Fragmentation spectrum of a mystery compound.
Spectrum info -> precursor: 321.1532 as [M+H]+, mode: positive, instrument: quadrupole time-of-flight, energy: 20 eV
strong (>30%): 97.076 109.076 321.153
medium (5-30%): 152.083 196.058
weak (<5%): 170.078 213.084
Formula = C16H18F2N4O
Smiles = [nH]1nc(C)c(CNC(=O)N2CCc3c(F)cc(F)cc3C2)c1C
